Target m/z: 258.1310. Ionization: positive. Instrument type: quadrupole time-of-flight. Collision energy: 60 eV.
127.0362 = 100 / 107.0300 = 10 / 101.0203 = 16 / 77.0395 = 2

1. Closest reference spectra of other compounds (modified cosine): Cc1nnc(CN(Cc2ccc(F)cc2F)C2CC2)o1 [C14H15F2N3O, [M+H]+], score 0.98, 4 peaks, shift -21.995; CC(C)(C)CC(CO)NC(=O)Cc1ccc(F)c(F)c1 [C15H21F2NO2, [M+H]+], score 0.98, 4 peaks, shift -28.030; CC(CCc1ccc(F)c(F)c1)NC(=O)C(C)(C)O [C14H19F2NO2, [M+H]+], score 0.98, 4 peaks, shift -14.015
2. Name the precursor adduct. [M+H]+
3. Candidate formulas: C8H15N7O3 (+0.3 ppm), C16H19NS (-0.4 ppm), C6H17F2N7S (+1.2 ppm), C13H17F2NO2 (+3.8 ppm), C13H20FNOS (-4.8 ppm); 12 CHNOPSFCl formulas within 10 ppm
4. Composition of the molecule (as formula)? C13H17F2NO2
5. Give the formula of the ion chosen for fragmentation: C13H18F2NO2+
6. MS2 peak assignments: 127.0362 C7H5F2+
7. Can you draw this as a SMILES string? c1cc(F)cc(F)c1CC(=O)NCC(O)C(C)C
8. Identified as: 2-(2,4-difluorophenyl)-N-(2-hydroxy-3-methylbutyl)acetamide
